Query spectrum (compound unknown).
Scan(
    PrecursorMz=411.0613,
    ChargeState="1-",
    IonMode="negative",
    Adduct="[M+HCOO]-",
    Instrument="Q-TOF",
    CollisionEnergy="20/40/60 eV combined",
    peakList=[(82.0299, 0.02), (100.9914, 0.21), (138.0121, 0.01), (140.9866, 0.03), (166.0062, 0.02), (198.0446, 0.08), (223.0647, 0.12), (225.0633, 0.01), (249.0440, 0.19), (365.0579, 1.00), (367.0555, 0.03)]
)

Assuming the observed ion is [M+HCOO]-, M is 411.0613 - 44.9982 = 366.0631 Da.
158 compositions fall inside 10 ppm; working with C16H16Cl2N4O2 (-5.3 ppm; RDBE 10).
Assigned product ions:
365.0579 C16H15Cl2N4O2-, loss of formic acid from the adduct (CH2O2)
249.0440 C12H10ClN2O2-, loss of C5H7ClN2O2
223.0647 C11H12ClN2O-, loss of C6H5ClN2O3
198.0446 C8H9ClN3O-, loss of C9H8ClNO3
100.9914 C3H2ClN2-, loss of C14H15ClN2O4
Answer: 4-[2-(4-chloro-1H-pyrazol-1-yl)acetyl]-1-[(4-chlorophenyl)methyl]piperazin-2-one; C16H16Cl2N4O2; O=C(Cn1cc(Cl)cn1)N1CCN(Cc2ccc(Cl)cc2)C(=O)C1
